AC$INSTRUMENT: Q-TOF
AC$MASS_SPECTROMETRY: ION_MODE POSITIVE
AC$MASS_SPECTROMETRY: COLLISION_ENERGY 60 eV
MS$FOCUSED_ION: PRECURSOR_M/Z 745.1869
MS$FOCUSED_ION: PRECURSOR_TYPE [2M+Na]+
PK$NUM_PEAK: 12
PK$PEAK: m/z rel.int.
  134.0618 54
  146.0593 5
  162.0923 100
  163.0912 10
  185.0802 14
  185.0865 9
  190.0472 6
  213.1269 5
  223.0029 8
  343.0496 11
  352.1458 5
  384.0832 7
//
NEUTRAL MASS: 361.0984
FORMULA: C18H19NO5S
SMILES: C=CCN(c1ccc(OC)cc1)S(=O)(=O)c1cccc(C(=O)OC)c1
